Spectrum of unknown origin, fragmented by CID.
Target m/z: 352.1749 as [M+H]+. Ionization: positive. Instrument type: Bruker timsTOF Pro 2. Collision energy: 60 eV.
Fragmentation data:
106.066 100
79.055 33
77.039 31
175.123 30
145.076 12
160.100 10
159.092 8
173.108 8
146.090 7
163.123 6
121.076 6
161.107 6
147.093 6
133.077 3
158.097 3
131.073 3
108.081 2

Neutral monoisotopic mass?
351.1671
MolecularFormula:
C17H20F3N5
SMILES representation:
Cc1cc(C(F)(F)F)nc(NCc2ccc(C)nc2N2CCCC2)n1
